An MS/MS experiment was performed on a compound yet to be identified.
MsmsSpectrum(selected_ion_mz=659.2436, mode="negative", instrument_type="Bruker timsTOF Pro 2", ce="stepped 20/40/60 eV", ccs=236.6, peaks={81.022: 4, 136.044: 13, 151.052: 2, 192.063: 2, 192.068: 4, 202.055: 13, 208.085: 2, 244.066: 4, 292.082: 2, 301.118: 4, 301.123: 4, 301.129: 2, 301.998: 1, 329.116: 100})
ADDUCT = [2M-H]-
FORMULA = C14H22N2O5S
SMILES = CCC1(O)CN(C(=O)c2ccc(S(=O)(=O)NC(C)(C)C)o2)C1
NAME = N-tert-butyl-5-(3-ethyl-3-hydroxyazetidine-1-carbonyl)furan-2-sulfonamide
